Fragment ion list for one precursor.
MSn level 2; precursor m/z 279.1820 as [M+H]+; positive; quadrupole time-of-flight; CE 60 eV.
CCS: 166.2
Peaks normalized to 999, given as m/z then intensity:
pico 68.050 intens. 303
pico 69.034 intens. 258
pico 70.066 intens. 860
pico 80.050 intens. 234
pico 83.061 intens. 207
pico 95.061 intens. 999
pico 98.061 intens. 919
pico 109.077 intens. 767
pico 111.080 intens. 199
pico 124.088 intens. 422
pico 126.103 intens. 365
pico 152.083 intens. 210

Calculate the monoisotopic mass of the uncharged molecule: 278.1743
Can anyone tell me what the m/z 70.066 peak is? C4H8N+
Empirical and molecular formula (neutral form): C14H22N4O2
RDBE: 6
Resolved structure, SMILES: CCC(=O)N1CCC(C(=O)Nc2cn(C)nc2CC)C1
Which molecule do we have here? N-(3-ethyl-1-methyl-1H-pyrazol-4-yl)-1-propanoylpyrrolidine-3-carboxamide
